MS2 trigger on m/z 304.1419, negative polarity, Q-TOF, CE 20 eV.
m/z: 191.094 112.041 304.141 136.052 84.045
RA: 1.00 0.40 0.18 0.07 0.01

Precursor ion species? [M-H]-. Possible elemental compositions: C14H19N5O3 (+1.3 ppm), C14H19F4N3 (-7.6 ppm), C11H23N5O3S (-9.8 ppm); 18 CHNOPSFCl formulas within 10 ppm. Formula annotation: C14H19N5O3. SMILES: CNC(=O)C1CC(=O)N(C2CN(C(=O)c3cn[nH]c3C)C2)C1. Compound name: N-methyl-1-[1-(5-methyl-1H-pyrazole-4-carbonyl)azetidin-3-yl]-5-oxopyrrolidine-3-carboxamide.
